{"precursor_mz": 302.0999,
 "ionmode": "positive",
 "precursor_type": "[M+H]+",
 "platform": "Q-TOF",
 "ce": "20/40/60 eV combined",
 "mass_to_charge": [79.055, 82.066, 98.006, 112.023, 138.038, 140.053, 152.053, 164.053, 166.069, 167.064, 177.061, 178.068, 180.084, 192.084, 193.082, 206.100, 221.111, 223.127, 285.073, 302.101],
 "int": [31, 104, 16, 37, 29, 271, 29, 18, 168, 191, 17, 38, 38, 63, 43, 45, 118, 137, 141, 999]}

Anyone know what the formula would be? C12H19N3O2S2
Best-matching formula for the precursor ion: C12H20N3O2S2+
Candidate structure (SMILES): NS(=O)(=O)N1CCC(c2nc3c(s2)CCCC3)CC1
